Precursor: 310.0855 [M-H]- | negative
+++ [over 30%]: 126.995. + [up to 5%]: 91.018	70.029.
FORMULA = C15H18ClNO4
GROUPS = carboxylic acid; amide; benzene ring; pyrrolidine; aryl chloride
SMILES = CC1(C(=O)O)CCN(C(=O)CCOc2ccccc2Cl)C1
NAME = 1-[3-(2-chlorophenoxy)propanoyl]-3-methylpyrrolidine-3-carboxylic acid
INSTRUMENT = Bruker timsTOF Pro 2
COLLISION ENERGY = 60 eV
CCS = 172.3
